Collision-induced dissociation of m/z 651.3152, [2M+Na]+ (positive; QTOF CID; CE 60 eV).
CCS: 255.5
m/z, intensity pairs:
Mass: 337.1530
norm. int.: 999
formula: C18H22N2O3
fragments: 337.1530 C18H22N2NaO3+
rdbe: 9
